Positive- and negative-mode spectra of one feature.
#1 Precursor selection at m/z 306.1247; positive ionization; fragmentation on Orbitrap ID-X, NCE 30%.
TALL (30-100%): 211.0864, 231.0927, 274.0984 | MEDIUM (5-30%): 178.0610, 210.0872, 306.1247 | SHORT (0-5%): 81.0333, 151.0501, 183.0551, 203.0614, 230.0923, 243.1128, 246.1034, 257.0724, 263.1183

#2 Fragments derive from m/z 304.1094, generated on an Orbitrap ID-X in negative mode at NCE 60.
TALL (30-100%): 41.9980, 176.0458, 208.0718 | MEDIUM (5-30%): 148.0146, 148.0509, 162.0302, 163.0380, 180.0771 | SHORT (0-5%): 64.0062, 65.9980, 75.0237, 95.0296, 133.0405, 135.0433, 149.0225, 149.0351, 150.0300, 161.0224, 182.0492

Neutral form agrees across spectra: 305.1174 from 306.1247 as [M+H]+; 305.1167 from 304.1094 as [M-H]-.
Proposed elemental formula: C15H16FN3O3
Identify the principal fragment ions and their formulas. from the [M-H]- precursor, 208.0718 C9H10N3O3-; 176.0458 C8H6N3O2-; 162.0302 C7H4N3O2-; 148.0146 C6H2N3O2-; 41.9980 CNO-
What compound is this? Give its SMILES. COCCN1CC2=C(C1=O)C(c1ccccc1F)NC(=O)N2
